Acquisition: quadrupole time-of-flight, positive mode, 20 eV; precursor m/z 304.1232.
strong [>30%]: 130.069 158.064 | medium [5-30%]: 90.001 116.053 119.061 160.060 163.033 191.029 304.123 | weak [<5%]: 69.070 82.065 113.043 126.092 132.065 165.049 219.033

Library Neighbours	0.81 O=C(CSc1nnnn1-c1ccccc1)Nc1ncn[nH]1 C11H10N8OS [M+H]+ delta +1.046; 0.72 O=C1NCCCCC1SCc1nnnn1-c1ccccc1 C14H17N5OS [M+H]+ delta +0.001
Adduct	[M+H]+
Formula	C14H17N5OS
Smiles	S(CC(=O)NC1CCCC1)c1nnnn1-c1ccccc1
